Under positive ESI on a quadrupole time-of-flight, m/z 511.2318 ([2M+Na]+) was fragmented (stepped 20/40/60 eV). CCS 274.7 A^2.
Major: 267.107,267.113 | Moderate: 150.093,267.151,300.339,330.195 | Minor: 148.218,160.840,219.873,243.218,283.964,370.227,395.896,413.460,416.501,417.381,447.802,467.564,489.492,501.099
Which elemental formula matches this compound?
C14H16N2O2
Can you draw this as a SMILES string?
CC1CNCCN1C(=O)c1coc2ccccc12
